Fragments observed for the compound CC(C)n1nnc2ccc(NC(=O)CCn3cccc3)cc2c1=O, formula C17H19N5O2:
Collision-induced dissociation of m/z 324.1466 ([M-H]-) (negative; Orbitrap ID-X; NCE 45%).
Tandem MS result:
> 30 % | 66.0343, 159.0191
5–30 % | 209.0709, 211.0867
≤ 5 % | 132.0321, 229.0971, 253.0848, 324.1459
